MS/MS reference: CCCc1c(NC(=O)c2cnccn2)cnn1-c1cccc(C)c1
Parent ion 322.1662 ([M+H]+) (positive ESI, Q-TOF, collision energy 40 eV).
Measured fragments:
30-100%: 118.0663, 160.1122, 187.1116, 199.1235 [C13H15N2+], 224.1192 [C14H14N3+], 242.1297 [C14H16N3O+], 275.1177. 5-30%: 79.0302 [C4H3N2+], 91.0552 [C7H7+], 158.0956, 184.0979, 186.1041 [C11H12N3+], 200.0829 [C11H10N3O+], 200.1207 [C12H14N3+], 210.1033 [C13H12N3+], 213.0909 [C12H11N3O+], 225.1180, 262.1096 [C15H12N5+], 304.1566 [C18H18N5+].
